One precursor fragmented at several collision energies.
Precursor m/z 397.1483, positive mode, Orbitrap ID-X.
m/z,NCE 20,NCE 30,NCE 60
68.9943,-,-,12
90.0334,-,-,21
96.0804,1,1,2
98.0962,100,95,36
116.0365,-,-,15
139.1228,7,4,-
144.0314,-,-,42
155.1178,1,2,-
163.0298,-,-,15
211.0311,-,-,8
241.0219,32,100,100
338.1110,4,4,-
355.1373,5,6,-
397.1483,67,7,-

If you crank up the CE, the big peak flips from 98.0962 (C6H12N+) to 241.0219 (C10H4F3N2O2+).
adduct: [M+H]+
fragments: 241.0219 C10H4F3N2O2+; 144.0314 C8H4N2O+; 116.0365 C7H4N2+; 98.0962 C6H12N+; 90.0334 C6H4N+; 68.9943 CF3+
formula: C18H19F3N4O3
smiles: c1cc(-c2noc(C(F)(F)F)n2)ccc1C(=O)N1CCC(CNC(C)=O)CC1
